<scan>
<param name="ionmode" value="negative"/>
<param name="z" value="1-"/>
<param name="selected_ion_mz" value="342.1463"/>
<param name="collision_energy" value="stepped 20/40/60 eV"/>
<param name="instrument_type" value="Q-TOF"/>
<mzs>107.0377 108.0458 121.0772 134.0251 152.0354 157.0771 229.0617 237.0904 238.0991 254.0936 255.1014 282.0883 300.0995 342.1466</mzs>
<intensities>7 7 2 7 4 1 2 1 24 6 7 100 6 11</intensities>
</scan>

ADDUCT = [M-H]-
NEUTRAL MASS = 343.1532
CANDIDATE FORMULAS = C9H23FN7O4P (+0.8 ppm), C18H21N3O4 (+1.1 ppm), C12H30N3O2PS2 (+5.5 ppm); 51 CHNOPSFCl formulas within 10 ppm
FORMULA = C18H21N3O4
GROUPS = carboxylic acid; amide; benzene ring; pyrazole
SMILES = CC(C)Oc1ccc(C(=O)O)cc1NC(=O)c1n[nH]c2c1CCCC2
